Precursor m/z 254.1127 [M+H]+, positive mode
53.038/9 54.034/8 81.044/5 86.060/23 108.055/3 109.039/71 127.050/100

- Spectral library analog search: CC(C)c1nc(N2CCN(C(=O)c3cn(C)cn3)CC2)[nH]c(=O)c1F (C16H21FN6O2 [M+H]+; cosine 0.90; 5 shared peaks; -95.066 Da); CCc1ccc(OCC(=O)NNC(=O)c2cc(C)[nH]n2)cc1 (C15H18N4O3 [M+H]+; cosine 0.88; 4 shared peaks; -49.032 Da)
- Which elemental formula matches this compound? C11H15N3O4
- SMILES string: Cc1cn[nH]c1C(=O)N1CCOCC1CC(=O)O
- MS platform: Orbitrap ID-X
- Collision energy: NCE 60
